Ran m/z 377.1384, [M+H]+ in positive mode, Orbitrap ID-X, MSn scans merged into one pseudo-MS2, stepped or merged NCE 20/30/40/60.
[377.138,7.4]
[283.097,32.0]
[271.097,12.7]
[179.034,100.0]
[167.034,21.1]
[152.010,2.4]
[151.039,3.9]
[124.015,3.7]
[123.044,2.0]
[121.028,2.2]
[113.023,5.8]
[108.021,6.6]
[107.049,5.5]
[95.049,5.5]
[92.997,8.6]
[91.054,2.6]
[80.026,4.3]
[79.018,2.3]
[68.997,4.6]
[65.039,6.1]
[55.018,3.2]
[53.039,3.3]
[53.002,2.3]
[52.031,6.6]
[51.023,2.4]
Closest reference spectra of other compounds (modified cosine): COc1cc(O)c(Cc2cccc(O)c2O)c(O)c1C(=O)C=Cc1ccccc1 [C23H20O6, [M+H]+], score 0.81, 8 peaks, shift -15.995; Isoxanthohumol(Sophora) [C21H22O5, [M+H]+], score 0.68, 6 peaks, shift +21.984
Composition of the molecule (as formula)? C23H20O5
Identify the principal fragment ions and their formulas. 283.097 C17H15O4+, 271.097 C16H15O4+, 179.034 C9H7O4+, 167.034 C8H7O4+, 108.021 C6H4O2+, 107.049 C7H7O+, 95.049 C6H7O+, 65.039 C5H5+
Any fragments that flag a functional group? 107.049 = hydroxybenzyl, 91.054 = benzyl/tropylium
Structure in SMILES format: COc1cc(O)c(Cc2ccccc2O)c(O)c1C(=O)C=Cc1ccccc1
Which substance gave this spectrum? 2',4'-dihydroxy-3'-(2-hydroxy benzyl)-6'-methoxy chalcone
